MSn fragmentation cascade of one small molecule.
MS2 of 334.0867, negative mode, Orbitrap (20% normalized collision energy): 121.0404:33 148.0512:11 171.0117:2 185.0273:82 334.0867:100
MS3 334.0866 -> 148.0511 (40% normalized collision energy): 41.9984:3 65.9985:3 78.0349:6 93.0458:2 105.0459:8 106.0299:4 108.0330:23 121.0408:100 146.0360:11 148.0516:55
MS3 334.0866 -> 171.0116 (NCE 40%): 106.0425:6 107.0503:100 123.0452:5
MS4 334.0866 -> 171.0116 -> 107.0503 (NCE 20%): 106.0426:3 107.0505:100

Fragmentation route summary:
C15H16N3O4S- -(C8H10O3S)-> C7H6N3O-
C15H16N3O4S- -(C8H9N3O)-> C7H7O3S- -(O2S)-> C7H7O-
Ionized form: [M-H]-
Which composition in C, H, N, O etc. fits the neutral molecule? C15H17N3O4S
SMILES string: c1(C)ccc(OC)c(S(=O)(=O)N2CCc3nc[nH]c(=O)c3C2)c1
